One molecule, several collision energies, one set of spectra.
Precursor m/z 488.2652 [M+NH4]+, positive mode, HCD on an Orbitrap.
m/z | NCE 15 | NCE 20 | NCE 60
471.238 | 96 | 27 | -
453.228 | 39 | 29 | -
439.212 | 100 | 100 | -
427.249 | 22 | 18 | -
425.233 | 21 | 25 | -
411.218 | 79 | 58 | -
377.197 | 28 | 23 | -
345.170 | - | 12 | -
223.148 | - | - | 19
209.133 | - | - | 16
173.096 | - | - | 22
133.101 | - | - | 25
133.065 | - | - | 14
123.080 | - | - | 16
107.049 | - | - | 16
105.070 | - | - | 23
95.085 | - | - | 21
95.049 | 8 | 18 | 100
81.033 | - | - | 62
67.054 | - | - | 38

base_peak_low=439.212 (C26H31O6+); base_peak_high=95.049 (C6H7O+)
{"formula": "C27H34O7", "np_class": "Terpenoids / Triterpenoids", "smiles": "C=C1C2CCC3(C)C(c4ccoc4)OC(=O)CC13OC1CC(=O)C(C)(C)C(CC(=O)OC)C12C", "name": "Methyl angolensate", "reported_from": "Swietenia mahagoni, Khaya senegalensis, among others"}
